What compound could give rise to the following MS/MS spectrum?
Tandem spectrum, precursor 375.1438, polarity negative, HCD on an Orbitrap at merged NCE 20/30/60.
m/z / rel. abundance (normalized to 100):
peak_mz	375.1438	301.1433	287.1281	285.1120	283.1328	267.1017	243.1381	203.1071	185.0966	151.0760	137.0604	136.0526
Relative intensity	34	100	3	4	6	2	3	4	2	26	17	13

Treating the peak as [M-H]- leaves a neutral of 375.1438 + 1.0073 = 376.1511 Da.
At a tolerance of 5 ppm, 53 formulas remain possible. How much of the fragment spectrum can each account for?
C14H25N4O6P -0.3 ppm, 100%
C12H27F2N4O3PS +0.3 ppm, 100%
C13H21FN6O6 +1.1 ppm, 100%
C11H23F3N6O3S +1.7 ppm, 100%
C20H24O7 -3.0 ppm, 100%
Coverage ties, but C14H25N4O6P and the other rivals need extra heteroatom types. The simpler C20H24O7 is right (-3.0 ppm; RDBE 9).
Breaking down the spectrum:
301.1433 C18H21O4-, loss of C2H2O3
285.1120 C17H17O4-, loss of C3H6O3
283.1328 C18H19O3-, loss of C2H4O4
203.1071 C13H15O2-, loss of C7H8O5
151.0760 C9H11O2-, loss of C11H12O5
137.0604 C8H9O2-, loss of C12H14O5
136.0526 C8H8O2-, loss of C12H15O5
Interpreted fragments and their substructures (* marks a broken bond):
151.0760 *CC1C(C)=CC(=O)C(O)C1(*)C
137.0604 *C1C(C)=CC(=O)C(O)C1(*)C
136.0526 *C1C(C)=CC(=O)C(O)C1(*)C
Identify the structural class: Prenol lipids / Terpene lactones
Best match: Ailanthone (C20H24O7), SMILES C=C1C(O)C2(O)OCC34C(CC5C(C)=CC(=O)C(O)C5(C)C23)OC(=O)CC14
